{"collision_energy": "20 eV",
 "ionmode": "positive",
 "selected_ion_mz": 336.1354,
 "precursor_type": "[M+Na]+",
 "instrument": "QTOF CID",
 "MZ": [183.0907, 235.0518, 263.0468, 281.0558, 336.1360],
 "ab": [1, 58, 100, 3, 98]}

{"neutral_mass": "313.1460", "formula": "C14H23N3O3S", "fragments": "263.0468 C10H12N2NaO3S+, 235.0518 C9H12N2NaO2S+", "groups": "amide; sulfonamide; benzene ring", "smiles": "CCc1cccc(NC(=O)CNS(=O)(=O)N(C)C(C)C)c1"}
